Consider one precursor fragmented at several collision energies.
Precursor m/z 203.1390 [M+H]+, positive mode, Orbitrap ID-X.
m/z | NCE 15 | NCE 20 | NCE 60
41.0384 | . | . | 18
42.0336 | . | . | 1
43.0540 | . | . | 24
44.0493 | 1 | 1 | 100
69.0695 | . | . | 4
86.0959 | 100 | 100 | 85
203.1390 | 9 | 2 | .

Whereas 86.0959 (C5H12N+) is the most intense fragment under gentle conditions, 44.0493 (C2H6N+) prevails under harsh ones.
Fragments: 86.0959 C5H12N+; 44.0493 C2H6N+; 43.0540 C3H7+; 41.0384 C3H5+
Formula: C9H18N2O3
Smiles: CC(C)CC(N)C(=O)NC(C)C(=O)O
Name: L-Leucyl-L-alanine
